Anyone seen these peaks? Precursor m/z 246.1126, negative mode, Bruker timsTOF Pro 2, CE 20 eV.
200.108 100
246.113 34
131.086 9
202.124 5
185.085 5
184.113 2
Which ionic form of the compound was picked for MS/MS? [M-H]-
Theoretical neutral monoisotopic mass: 247.1208
Which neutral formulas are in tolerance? C14H17NO3 (-3.9 ppm), C7H17N7OS (-6.7 ppm), C10H13N7O (+7.0 ppm), C11H18FNO4 (-8.5 ppm); 11 CHNOPSFCl formulas within 10 ppm
Anyone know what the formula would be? C14H17NO3
Substructures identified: carboxylic acid, amide, benzene ring
Proposed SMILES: C(C(=O)O)N(C)C(=O)c1ccc2c(c1)CCCC2
Any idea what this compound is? 2-[N-methyl-1-(5,6,7,8-tetrahydronaphthalen-2-yl)formamido]acetic acid
